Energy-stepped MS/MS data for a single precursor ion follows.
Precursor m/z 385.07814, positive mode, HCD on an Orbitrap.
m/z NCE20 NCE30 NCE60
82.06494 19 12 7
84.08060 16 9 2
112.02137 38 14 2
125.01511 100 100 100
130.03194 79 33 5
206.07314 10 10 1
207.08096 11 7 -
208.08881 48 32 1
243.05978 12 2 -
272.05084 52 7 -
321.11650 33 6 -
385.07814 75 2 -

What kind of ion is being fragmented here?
[M+H]+
Predicted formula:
C17H18ClFN2O3S
Structure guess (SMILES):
O=S(=O)(Cc1cccc(Cl)c1)N1CCC(COc2ccc(F)cn2)C1
